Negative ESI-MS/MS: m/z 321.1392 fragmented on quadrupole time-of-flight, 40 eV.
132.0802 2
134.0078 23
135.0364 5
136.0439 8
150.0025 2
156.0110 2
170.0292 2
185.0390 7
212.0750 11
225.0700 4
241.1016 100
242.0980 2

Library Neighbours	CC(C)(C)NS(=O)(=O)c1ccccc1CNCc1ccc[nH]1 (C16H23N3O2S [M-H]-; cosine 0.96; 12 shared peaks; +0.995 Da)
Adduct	[M-H]-
Formula	C15H22N4O2S
Smiles	CC(C)(C)NS(=O)(=O)c1ccccc1CNCc1ncc[nH]1
